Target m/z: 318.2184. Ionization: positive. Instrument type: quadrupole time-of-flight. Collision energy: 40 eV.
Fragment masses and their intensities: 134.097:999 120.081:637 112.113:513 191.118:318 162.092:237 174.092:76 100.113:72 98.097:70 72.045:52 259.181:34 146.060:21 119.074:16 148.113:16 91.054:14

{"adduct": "[M+H]+", "formula": "C18H27N3O2", "smiles": "Cc1cccc(N(CCC(N)=O)CC(=O)N2CCC(C)CC2)c1", "name": "3-[(3-methylphenyl)[2-(4-methylpiperidin-1-yl)-2-oxoethyl]amino]propanamide"}
